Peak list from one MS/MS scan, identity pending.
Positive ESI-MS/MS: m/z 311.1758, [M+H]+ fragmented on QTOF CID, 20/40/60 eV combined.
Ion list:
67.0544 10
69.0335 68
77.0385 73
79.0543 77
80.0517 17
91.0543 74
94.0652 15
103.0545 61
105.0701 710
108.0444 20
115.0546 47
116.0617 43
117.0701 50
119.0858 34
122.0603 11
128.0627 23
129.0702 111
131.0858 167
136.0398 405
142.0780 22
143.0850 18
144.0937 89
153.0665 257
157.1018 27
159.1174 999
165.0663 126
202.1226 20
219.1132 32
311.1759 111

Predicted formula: C19H22N2O2. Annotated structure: Cc1ccc(C2CCCCN2C(=O)c2cc(C3CC3)on2)cc1.
